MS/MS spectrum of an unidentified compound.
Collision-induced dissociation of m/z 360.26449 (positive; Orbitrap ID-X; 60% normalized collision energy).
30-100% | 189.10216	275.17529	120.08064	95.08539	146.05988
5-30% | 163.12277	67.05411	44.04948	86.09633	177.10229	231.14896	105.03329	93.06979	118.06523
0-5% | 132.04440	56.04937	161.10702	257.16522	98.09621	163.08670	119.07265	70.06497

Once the [M+H]+ adduct is accounted for, M = 360.26449 - 1.0073 = 359.2572 Da.
Mass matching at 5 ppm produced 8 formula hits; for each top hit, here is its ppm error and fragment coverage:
C21H33N3O2 -0.2 ppm, 100%
C14H33N9S -2.1 ppm, 54%
C16H34ClN7 +2.2 ppm, 68%
Preferred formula C21H33N3O2 -- -0.2 ppm, RDBE 7, strongest fragment support.
Fragment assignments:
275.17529 C16H23N2O2+, loss of C5H11N
189.10216 C11H13N2O+, loss of C10H21NO
163.12277 C10H15N2+, loss of C11H19NO2
146.05988 C9H8NO+, loss of C12H26N2O
120.08064 C8H10N+, loss of C13H24N2O2
95.08539 C7H11+, loss of C14H23N3O2
86.09633 C5H12N+, loss of C16H22N2O2
67.05411 C5H7+, loss of C16H27N3O2
44.04948 C2H6N+, loss of C19H28N2O2
Best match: CC(C)N1CCN(c2ccc(C(=O)NCC3CCCCC3O)cc2)CC1 [C21H33N3O2]
